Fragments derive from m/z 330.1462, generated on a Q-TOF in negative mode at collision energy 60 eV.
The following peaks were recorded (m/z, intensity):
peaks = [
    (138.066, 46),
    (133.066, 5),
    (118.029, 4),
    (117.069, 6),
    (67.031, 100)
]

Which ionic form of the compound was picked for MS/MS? [M-H]-
Mass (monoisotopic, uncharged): 331.1532
Best-matching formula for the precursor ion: C17H20N3O4-
Note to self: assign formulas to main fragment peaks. 138.066 C6H8N3O-; 117.069 C9H9-; 67.031 C3H3N2-
Give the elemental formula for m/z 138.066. C6H8N3O-
Product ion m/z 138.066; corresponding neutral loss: C11H12O3
Elemental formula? C17H21N3O4
Number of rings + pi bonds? 9
What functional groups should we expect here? carboxylic acid, amide, methoxy, benzene ring, pyrazole
Proposed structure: COc1cccc(C(C)(CC(=O)O)NC(=O)C(C)n2cccn2)c1
